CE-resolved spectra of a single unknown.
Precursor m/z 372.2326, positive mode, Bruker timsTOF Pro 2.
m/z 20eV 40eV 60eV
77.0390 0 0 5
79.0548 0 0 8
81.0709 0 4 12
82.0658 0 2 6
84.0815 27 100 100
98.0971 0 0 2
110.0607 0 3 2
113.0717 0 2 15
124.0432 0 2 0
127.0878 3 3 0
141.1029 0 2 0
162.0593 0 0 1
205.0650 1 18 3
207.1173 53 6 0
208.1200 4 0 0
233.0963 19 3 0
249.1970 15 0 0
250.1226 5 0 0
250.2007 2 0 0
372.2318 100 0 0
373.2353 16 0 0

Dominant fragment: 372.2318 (C18H34N3O3S+) at low energy, 84.0815 (C5H10N+) at high energy.
Adduct: [M+H]+
Fragments: 249.1970 C15H25N2O+; 113.0717 C5H9N2O+; 84.0815 C5H10N+; 81.0709 C6H9+
Formula: C18H33N3O3S
Smiles: CCS(=O)(=O)N(C)C1CCN(C(=O)NCC2(C3CCC3)CCC2)CC1
Name: N-({[1,1'-bi(cyclobutane)]-1-yl}methyl)-4-(N-methylethanesulfonamido)piperidine-1-carboxamide
